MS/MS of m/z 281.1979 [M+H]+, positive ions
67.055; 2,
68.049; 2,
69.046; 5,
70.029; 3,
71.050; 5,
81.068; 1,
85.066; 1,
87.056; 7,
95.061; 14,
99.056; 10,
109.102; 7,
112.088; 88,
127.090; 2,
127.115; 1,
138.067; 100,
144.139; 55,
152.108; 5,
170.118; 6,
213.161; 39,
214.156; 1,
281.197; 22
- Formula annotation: C14H24N4O2
- PRECURSOR_FORMULA: C14H25N4O2+
- To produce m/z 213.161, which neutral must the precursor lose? C3H4N2
- Annotated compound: 3-{[(2R,3R)-2-(propan-2-yl)oxolan-3-yl]methyl}-1-[2-(1H-pyrazol-1-yl)ethyl]urea
- Identify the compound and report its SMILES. CC(C)C1OCCC1CNC(=O)NCCn1cccn1
- Instrument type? Bruker timsTOF Pro 2
- Collision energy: 20/40/60 eV combined
- CCS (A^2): 166.8
